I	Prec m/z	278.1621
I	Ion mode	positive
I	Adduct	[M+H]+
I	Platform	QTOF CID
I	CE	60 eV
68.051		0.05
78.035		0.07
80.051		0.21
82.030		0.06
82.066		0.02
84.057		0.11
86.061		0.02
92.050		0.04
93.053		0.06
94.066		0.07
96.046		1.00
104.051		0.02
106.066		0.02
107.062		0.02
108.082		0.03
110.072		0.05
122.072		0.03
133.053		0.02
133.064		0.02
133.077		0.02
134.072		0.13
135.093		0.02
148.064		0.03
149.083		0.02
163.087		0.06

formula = C13H19N5O2
fragments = 134.072 C7H8N3+, 96.046 C5H6NO+, 84.057 C3H6N3+, 80.051 C5H6N+, 78.035 C5H4N+
smiles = COC1CC(c2nc(C)n[nH]2)N(Cc2cc(C)no2)C1
